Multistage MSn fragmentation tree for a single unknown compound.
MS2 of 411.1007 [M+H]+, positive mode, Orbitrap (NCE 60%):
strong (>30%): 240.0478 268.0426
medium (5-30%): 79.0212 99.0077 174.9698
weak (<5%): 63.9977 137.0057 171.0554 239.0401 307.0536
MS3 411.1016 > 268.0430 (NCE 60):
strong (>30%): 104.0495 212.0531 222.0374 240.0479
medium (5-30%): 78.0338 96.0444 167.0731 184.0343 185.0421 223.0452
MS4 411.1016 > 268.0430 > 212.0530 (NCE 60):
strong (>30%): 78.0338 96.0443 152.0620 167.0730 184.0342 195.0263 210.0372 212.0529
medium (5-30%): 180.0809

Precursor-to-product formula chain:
C21H19N2O5S+ -(C6H9NO3)-> C15H10NO2S+ -(C2O2)-> C13H10NS+
What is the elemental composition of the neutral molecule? C21H18N2O5S
Deduced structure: COCCOC(=O)C1=C(N)Oc2c(c(=O)sc3ccccc23)C1c1cccnc1
Proper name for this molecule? 2-methoxyethyl 2-amino-5-oxo-4-(3-pyridinyl)-4H,5H-thiochromeno[4,3-b]pyran-3-carboxylate
